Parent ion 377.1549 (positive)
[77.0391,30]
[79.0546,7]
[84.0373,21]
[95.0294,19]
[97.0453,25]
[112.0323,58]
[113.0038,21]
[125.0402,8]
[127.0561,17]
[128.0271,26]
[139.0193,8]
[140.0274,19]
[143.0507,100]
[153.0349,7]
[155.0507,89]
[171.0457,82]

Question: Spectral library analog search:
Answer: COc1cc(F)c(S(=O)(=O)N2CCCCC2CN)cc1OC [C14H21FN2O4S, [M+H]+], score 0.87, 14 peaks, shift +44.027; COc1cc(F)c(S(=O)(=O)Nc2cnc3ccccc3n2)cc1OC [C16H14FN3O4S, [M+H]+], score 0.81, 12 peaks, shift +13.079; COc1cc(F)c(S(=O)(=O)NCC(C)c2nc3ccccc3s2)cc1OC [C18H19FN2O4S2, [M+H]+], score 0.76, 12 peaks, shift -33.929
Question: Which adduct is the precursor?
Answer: [M+H]+
Question: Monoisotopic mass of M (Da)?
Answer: 376.1468
Question: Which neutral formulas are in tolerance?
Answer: C15H31F2O2PS2 (+1.4 ppm), C16H25FN2O5S (+2.1 ppm), C9H17F5N10O (-8.2 ppm); 111 CHNOPSFCl formulas within 10 ppm
Question: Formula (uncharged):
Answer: C16H25FN2O5S
Question: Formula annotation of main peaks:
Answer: 155.0507 C8H8FO2+, 143.0507 C7H8FO2+, 112.0323 C6H5FO+
Question: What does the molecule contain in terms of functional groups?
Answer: alcohol, methoxy, tertiary amine, sulfonamide, benzene ring, piperidine, aryl fluoride
Question: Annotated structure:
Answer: COc1cc(F)c(S(=O)(=O)N2CCC(N(C)CCO)CC2)cc1OC
Question: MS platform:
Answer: Bruker timsTOF Pro 2
Question: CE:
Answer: 60 eV
Question: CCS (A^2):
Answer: 183.6
